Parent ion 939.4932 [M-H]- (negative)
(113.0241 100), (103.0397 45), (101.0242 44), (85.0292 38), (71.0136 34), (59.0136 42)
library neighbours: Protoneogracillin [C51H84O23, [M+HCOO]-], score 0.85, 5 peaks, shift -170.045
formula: C48H76O18
fragments: 113.0241 C5H5O3-; 103.0397 C4H7O3-; 101.0242 C4H5O3-
diagnostic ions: 113.0241 = hexuronic-acid or hexose ring fragment, 59.0136 = acetate or sugar cross-ring ion
groups: carboxylic acid, alcohol, glycoside
smiles: CC1CCC2(C(=O)O)CCC3(C(=O)O)C(=CCC4C5(C)CCC(OC6OC(CO)C(O)C(OC7OC(C)C(OC8OC(C)C(O)C(O)C8O)C(O)C7O)C6O)C(C)(C)C5CCC43C)C2C1C
instrument: Orbitrap ID-X
collision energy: NCE 30
